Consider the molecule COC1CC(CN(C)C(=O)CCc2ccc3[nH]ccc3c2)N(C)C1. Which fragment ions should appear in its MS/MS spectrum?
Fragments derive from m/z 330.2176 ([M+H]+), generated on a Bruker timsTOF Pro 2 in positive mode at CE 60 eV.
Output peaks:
[130.0659,1.000]; [96.0816,0.226]; [128.1081,0.181]; [94.0661,0.101]; [81.0583,0.063]; [103.0552,0.059]; [80.0505,0.043]; [82.0658,0.042]; [77.0395,0.038]; [144.0817,0.032]; [84.0818,0.025]; [79.0552,0.025]
